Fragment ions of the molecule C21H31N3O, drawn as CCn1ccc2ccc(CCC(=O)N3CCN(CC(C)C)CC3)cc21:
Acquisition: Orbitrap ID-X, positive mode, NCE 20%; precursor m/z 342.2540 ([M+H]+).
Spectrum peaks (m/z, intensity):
strong (>30%): 342.2538 143.1540
medium (5-30%): 158.0964 200.1069 299.2119
